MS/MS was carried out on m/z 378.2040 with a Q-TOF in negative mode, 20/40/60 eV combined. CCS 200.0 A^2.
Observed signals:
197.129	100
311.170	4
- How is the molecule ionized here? [M+HCOO]-
- Molecular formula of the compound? C18H27N3O3
- Identify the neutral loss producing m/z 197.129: C9H11NO3
- Functional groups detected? amide; lactam; methoxy; tertiary amine; benzene ring
- Top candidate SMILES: CCN(CC)CCNC(=O)C1CC(=O)N(c2ccc(OC)cc2)C1
